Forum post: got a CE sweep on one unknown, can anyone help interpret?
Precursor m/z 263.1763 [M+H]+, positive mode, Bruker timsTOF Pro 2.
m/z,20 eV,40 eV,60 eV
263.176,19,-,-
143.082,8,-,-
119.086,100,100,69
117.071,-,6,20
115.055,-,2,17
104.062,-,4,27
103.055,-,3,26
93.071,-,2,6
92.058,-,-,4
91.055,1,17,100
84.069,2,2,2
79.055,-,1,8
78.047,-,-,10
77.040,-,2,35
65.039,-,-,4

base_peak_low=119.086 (C9H11+); base_peak_high=91.055 (C7H7+)
Which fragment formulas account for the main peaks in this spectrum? 119.086 C9H11+, 117.071 C9H9+, 115.055 C9H7+, 104.062 C8H8+, 103.055 C8H7+, 91.055 C7H7+, 77.040 C6H5+
What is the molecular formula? C15H22N2O2
Suggested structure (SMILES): Cc1cccc(C)c1CN1CCN(CC(=O)O)CC1
